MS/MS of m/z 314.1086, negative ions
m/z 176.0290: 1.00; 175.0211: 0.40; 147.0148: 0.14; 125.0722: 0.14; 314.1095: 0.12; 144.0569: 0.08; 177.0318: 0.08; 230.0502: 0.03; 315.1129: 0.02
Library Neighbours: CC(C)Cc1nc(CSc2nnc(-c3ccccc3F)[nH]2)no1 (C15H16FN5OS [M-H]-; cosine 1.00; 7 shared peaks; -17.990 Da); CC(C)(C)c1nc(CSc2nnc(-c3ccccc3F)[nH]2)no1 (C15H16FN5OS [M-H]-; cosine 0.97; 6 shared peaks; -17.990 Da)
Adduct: [M-H]-
Candidate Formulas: C15H17N5OS (+1.6 ppm), C12H18FN5O2S (-2.1 ppm), C13H22N3O2PS (-3.7 ppm), C9H17ClF3N7 (-8.7 ppm), C8H22N5O4PS (+9.1 ppm); 42 CHNOPSFCl formulas within 10 ppm
Formula: C15H17N5OS
Fragments: 230.0502 C10H8N5S-, 176.0290 C8H6N3S-, 144.0569 C8H6N3-, 125.0722 C6H9N2O-
Groups: thioether, benzene ring
Smiles: CC(C)Cc1nc(CSc2nnc(-c3ccccc3)[nH]2)no1
Name: 5-(2-methylpropyl)-3-{[(5-phenyl-4H-1,2,4-triazol-3-yl)sulfanyl]methyl}-1,2,4-oxadiazole
Instrument: Bruker timsTOF Pro 2
Collision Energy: stepped 20/40/60 eV
Ccs: 177.7
